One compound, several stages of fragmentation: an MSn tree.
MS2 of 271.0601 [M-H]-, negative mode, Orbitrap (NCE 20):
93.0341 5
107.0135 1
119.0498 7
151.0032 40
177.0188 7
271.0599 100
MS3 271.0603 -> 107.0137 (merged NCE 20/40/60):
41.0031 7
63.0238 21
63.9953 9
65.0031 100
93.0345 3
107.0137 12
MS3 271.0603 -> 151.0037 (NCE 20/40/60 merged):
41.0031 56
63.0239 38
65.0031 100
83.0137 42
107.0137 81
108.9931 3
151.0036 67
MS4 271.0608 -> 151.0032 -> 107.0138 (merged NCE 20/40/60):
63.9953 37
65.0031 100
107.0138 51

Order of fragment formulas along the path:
C15H11O5- -(C9H8O3)-> C6H3O2-
C15H11O5- -(C8H8O)-> C7H3O4- -(CO2)-> C6H3O2-
formula: C15H12O5
class: Flavans
np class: Shikimates and Phenylpropanoids > Flavonoids
smiles: O=C1CC(c2ccc(O)cc2)Oc2cc(O)cc(O)c21
name: naringenin
reported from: Solanum lycopersicum, Prunus persica, Prunus avium and others
